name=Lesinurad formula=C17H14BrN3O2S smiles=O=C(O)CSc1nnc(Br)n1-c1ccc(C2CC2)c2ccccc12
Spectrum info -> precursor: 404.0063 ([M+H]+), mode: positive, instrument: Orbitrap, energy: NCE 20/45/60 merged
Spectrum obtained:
INTENSE, >30%:
105.928, 132.939, 165.070 [C13H9+], 167.086 [C13H11+], 221.107, 404.006 [C17H15BrN3O2S+]
MODERATE, 5-30%:
152.062 [C12H8+], 166.078 [C13H10+], 179.086, 180.081, 192.081, 206.084, 207.092, 219.092 [C15H11N2+], 220.100, 225.061, 246.103, 278.075 [C16H12N3S+], 279.082 [C16H13N3S+], 385.996 [C17H13BrN3OS+]
